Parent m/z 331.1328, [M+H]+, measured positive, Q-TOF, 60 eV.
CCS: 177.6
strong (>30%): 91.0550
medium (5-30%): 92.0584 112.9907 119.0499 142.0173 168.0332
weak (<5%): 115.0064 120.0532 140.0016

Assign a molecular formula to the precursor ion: C17H20ClN4O+. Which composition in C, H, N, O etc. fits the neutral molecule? C17H19ClN4O. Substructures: amide; benzene ring; piperidine; pyrimidine; aryl chloride. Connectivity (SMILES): Cc1ccccc1C(=O)NC1CCN(c2ncc(Cl)cn2)CC1.
